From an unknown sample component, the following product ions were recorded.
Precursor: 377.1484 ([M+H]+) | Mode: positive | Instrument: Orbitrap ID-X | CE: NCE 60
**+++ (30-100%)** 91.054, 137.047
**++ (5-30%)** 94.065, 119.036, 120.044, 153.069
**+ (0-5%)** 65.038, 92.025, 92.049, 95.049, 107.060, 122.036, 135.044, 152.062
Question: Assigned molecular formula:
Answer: C22H20N2O4
Question: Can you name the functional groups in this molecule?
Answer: carboxylic acid, methoxy, aniline nitrogen, benzene ring
Question: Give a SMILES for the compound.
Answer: COc1cc(C=NNc2ccccc2C(=O)O)ccc1OCc1ccccc1
